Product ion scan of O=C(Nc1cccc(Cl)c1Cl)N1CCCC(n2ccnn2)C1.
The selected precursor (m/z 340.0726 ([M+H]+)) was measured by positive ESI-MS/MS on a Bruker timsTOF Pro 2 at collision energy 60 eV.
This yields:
strong (>30%): 123.056 97.040 84.082
medium (5-30%): 159.972 132.961 95.025 82.066 80.050
Ion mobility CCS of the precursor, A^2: 173.2
